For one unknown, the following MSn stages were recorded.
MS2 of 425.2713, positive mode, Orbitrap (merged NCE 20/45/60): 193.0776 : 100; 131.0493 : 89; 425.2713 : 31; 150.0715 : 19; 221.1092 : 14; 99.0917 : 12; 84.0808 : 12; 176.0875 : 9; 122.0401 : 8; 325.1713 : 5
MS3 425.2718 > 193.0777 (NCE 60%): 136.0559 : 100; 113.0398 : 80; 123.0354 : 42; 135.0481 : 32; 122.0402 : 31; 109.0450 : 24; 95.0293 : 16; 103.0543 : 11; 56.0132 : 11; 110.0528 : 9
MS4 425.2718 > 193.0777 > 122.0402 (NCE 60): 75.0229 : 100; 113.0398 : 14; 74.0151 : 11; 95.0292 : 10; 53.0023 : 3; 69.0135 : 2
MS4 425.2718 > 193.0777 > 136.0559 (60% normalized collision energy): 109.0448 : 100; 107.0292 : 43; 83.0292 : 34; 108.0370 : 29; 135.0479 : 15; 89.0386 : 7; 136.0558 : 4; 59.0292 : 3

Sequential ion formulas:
C25H34FN4O+ -(C15H24N2)-> C10H10FN2O+ -(C3H5NO)-> C7H5FN+
C25H34FN4O+ -(C15H24N2)-> C10H10FN2O+ -(C2H3NO)-> C8H7FN+
1. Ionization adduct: [M+H]+
2. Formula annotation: C25H33FN4O
3. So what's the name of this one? Camicinal
4. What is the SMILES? CC1CN(Cc2ccc(CC(=O)N3CCC(Nc4cccc(F)c4)CC3)cc2)CCN1
